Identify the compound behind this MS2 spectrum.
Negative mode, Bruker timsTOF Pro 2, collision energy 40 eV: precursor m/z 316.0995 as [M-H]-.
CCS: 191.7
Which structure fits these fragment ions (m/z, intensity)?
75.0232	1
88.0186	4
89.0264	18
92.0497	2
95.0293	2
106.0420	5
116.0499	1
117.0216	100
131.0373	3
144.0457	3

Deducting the [M-H]- adduct from the precursor gives 316.0995 + 1.0073 = 317.1068 Da.
Taking C17H16FNO4 from the 53 candidates at 10 ppm (+1.4 ppm error, RDBE 10).
Reading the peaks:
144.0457 C9H6NO-, loss of C8H9FO3
131.0373 C8H5NO-, loss of C9H10FO3
117.0216 C7H3NO-, loss of C10H12FO3
106.0420 C7H6O-, loss of C10H9FNO3
Substructures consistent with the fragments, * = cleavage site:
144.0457 *C(=O)NCCc1ccccc1*
106.0420 *c1ccccc1OC
Answer: C17H16FNO4, COc1ccccc1CCNC(=O)c1ccc(C(=O)O)cc1F
